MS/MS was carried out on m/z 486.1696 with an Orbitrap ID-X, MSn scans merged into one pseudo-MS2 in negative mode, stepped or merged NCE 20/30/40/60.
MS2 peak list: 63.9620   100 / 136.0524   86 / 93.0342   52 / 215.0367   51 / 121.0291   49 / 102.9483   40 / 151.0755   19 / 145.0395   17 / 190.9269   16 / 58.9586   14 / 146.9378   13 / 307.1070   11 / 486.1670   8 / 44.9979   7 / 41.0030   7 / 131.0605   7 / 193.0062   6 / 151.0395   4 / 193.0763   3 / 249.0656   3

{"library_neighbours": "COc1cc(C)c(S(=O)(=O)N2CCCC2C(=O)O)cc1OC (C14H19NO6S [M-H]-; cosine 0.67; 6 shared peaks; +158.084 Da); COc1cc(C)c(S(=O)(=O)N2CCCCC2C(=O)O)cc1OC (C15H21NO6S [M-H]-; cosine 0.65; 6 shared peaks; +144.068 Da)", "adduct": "[M-H]-", "formula": "C24H29N3O6S", "groups": "amide, sulfone, methoxy, benzene ring, morpholine, imidazole", "smiles": "COc1cc(CS(=O)(=O)c2nc3ccccc3n2CC(=O)N2CC(C)OC(C)C2)cc(OC)c1"}
